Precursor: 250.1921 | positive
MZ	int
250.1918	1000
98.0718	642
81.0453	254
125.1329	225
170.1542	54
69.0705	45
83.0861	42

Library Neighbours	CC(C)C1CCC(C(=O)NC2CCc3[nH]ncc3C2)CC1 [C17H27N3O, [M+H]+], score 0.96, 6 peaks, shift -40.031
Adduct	[M+H]+
Neutral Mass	249.1841
Candidate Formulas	C11H24FN3O2 (-1.7 ppm), C14H23N3O (+2.9 ppm), C12H28NO2P (-3.8 ppm), C7H20FN9 (+9.0 ppm); 5 CHNOPSFCl formulas within 10 ppm
Formula	C14H23N3O
Precursor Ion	C14H24N3O+
Fragments	125.1329 C9H17+, 98.0718 C4H8N3+, 81.0453 C4H5N2+
Smiles	CC1CC(C(=O)NCc2ncc[nH]2)CC(C)(C)C1
Instrument	Bruker timsTOF Pro 2
Collision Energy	20 eV
Ccs	169.2
